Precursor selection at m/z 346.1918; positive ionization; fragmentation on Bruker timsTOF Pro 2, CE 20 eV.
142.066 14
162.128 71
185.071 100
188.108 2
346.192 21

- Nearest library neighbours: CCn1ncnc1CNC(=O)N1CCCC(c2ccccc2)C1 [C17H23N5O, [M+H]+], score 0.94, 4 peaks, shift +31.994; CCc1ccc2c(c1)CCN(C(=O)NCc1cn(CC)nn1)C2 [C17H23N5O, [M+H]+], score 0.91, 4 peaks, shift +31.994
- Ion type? [M+H]+
- Deduce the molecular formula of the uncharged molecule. C22H23N3O
- What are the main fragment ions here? 185.071 C11H9N2O+, 162.128 C11H16N+, 142.066 C10H8N+
- Hydrogen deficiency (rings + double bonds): 13
- Report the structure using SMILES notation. O=C(NCc1cccc2cccnc12)N1CCCC1Cc1ccccc1
